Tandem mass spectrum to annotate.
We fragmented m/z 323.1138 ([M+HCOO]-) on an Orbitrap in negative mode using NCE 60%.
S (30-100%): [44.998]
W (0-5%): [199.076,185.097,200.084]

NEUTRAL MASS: 278.1154
FRAGMENTS: 199.076 C13H11O2-; 44.998 CHO2-
FORMULA: C15H18O5
RDBE: 7
CLASS: Gamma butyrolactones
NP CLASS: Terpenoids > Sesquiterpenoids
SMILES: CC1=C2C(=O)C=C(CO)C2C2OC(=O)C(C)C2C(O)C1
NAME: 11beta,13-Dihydrolactucin
REPORTED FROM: Cichorium intybus, Cichorium endivia, Lactuca sativa, Cichorium pumilum and 10 more
